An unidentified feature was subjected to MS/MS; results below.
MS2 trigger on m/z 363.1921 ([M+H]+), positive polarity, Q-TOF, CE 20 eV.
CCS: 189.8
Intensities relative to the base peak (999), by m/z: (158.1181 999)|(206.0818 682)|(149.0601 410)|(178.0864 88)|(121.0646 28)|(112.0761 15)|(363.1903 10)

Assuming [M+H]+, subtracting the adduct gives 363.1921 - 1.0073 = 362.1848 Da for the neutral.
The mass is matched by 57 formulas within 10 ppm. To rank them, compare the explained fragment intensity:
C19H26N2O5 +1.8 ppm, 100%
C17H23FN6O2 -5.0 ppm, 100%
C18H27N4O2P -6.5 ppm, 100%
Tie-break: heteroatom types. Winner C19H26N2O5 (+1.8 ppm, RDBE 8); runner-up C17H23FN6O2 needs more element kinds.
Fragment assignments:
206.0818 C11H12NO3+, loss of C8H15NO2
178.0864 C10H12NO2+, loss of C9H15NO3
158.1181 C8H16NO2+, loss of C11H11NO3
149.0601 C9H9O2+, loss of C10H18N2O3
Cleavage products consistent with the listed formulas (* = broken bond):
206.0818 *C(=O)CNC(=O)c1ccccc1OCC
178.0864 *CNC(=O)c1ccccc1OCC
158.1181 *N1CCC(C(=O)OCC)CC1
149.0601 *C(=O)c1ccccc1OCC
So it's c1cccc(C(=O)NCC(=O)N2CCC(C(=O)OCC)CC2)c1OCC, which fits C19H26N2O5.
